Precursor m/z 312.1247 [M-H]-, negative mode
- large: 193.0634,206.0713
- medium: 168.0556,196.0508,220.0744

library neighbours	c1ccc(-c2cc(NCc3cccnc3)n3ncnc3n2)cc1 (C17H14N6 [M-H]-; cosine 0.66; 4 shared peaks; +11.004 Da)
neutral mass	313.1327
formula	C19H15N5
smiles	c12ccccc1n1c(NCc3ccccn3)cc(C)c(C#N)c1n2
instrument	Orbitrap ID-X
collision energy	NCE 60%
